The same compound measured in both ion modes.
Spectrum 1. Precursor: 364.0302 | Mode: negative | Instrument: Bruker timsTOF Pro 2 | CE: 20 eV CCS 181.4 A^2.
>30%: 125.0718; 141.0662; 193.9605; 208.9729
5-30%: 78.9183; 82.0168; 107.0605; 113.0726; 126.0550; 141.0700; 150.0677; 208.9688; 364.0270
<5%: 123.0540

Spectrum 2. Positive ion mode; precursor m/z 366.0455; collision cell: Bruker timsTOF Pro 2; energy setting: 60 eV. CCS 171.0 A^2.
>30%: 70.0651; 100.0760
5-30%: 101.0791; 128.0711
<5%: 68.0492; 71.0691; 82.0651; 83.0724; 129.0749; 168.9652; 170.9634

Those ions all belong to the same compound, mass 365.0375 from 364.0302 as [M-H]-, 365.0382 from 366.0455 as [M+H]+.
1. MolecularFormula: C15H16BrN3O3
2. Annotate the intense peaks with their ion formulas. from the [M-H]- precursor, 150.0677 C7H8N3O-; 126.0550 C6H8NO2-; 123.0540 C6H7N2O-; 82.0168 C3H2N2O-; 78.9183 Br-
3. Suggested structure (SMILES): O=C(O)C1CCCN1Cc1nc(Cc2cccc(Br)c2)no1
4. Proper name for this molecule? 1-({3-[(3-bromophenyl)methyl]-1,2,4-oxadiazol-5-yl}methyl)pyrrolidine-2-carboxylic acid
